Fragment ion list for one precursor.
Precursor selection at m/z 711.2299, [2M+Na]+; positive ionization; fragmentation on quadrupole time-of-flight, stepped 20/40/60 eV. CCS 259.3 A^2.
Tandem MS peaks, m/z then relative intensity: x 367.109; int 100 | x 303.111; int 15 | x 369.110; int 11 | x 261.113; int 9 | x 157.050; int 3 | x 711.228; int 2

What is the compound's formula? C18H20N2O3S. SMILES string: CNC(=O)c1cccc(C(=O)NC(CS(C)=O)c2ccccc2)c1. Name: N1-(2-methanesulfinyl-1-phenylethyl)-N3-methylbenzene-1,3-dicarboxamide.
